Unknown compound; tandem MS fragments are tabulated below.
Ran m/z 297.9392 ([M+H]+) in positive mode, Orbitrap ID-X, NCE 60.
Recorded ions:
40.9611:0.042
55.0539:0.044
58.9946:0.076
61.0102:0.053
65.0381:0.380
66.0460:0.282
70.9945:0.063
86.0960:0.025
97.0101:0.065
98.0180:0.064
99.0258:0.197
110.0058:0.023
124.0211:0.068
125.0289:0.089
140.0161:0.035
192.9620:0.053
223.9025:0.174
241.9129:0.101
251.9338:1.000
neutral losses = CH2O2 (formic acid (or H2O + CO)) to 251.9338, C3H6O2 (C3H6O2 (methyl acetate or propionic acid)) to 223.9025
formula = C7H8INO2S
smiles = s1cc(C(C)(C)C(=O)O)nc1I
